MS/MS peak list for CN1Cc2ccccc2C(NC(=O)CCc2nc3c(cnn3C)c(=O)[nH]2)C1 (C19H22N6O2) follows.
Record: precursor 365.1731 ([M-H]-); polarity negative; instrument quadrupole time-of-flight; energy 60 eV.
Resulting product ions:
strong (>30%): 175.063 [C8H7N4O-]
medium (5-30%): 160.039 162.054 203.057 [C9H7N4O2-] 177.078 [C8H9N4O-] 79.031 [C4H3N2-] 149.047 [C6H5N4O-]
weak (<5%): 148.039 134.023 120.043 202.049 [C9H6N4O2-] 97.041 [C4H5N2O-] 122.035 147.057
CCS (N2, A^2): 188.5
